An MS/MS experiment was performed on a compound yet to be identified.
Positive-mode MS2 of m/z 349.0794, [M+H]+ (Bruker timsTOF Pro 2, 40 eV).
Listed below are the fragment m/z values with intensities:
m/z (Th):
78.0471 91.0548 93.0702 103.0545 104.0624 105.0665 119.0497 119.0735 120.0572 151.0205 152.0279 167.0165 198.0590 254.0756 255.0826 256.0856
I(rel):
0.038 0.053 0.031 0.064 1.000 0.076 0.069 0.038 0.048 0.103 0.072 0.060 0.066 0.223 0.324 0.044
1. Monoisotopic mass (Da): 348.0715
2. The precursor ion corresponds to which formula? C15H17N4O2S2+
3. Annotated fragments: 255.0826 C14H13N3S+, 254.0756 C14H12N3S+, 198.0590 C9H12NO2S+, 167.0165 C8H7O2S+, 152.0279 C6H6N3S+, 151.0205 C8H7OS+, 104.0624 C8H8+, 103.0545 C8H7+
4. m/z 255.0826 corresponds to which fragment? C14H13N3S+
5. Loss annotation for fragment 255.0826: CH4NO2S
6. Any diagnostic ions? 91.0548 = benzyl/tropylium
7. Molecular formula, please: C15H16N4O2S2
8. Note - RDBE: 10
9. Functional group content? aniline nitrogen; sulfonamide; benzene ring; thiophene; pyrimidine
10. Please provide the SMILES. CNS(=O)(=O)Cc1ccc(CNc2ncnc3ccsc23)cc1
